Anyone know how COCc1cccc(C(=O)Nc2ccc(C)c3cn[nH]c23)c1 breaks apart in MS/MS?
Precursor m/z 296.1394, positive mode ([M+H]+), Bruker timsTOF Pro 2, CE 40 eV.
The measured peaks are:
77.039 23
89.039 59
91.054 19
103.054 17
104.050 82
118.041 4
119.049 14
121.065 25
131.061 22
149.060 55
177.103 7
218.085 12
219.092 39
231.080 10
244.088 2
245.095 31
246.103 100
247.109 53
278.129 68
